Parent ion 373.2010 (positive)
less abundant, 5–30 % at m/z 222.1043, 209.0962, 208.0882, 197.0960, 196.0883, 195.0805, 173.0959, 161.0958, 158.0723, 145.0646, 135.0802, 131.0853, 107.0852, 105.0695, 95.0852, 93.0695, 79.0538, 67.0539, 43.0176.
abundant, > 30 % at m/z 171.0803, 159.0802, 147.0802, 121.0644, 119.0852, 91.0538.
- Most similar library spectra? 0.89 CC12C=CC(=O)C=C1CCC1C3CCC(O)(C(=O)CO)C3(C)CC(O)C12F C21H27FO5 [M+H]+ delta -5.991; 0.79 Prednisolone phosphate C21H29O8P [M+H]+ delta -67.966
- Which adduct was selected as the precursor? [M+H]+
- Provide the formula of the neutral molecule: C22H28O5
- Common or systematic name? meprednisone
- Compound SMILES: C1(=O)C=CC2(C)C(=C1)CCC1C2C(=O)CC2(C)C1CC(C)C2(O)C(=O)CO
- MS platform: Orbitrap ID-X
- Energy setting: 60% (normalized)
